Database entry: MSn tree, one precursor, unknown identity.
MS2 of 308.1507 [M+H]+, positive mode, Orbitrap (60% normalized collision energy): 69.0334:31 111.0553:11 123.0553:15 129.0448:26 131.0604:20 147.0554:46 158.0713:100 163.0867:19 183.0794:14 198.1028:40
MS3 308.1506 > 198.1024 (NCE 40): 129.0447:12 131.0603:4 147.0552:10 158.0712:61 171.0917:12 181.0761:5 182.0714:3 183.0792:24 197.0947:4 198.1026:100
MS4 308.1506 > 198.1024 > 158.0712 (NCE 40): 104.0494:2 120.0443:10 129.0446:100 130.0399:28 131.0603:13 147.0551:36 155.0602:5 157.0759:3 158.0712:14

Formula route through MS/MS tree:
C17H18N5O+ -(C5H6N2O)-> C12H12N3+ -(C3H4)-> C9H8N3+
FORMULA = C17H17N5O
SMILES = Cc1ccc(=O)n(CC2CN(c3cnc4ccccc4n3)C2)n1
NAME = 6-methyl-2-{[1-(quinoxalin-2-yl)azetidin-3-yl]methyl}-2,3-dihydropyridazin-3-one
